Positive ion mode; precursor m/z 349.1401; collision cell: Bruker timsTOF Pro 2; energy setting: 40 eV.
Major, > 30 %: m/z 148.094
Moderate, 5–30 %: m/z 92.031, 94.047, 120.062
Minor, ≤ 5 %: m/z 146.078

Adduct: [M+H]+
Formula: C15H22F2N2O3S
Smiles: CCOc1cccc(S(=O)(=O)NC2CCN(CC(F)F)CC2)c1
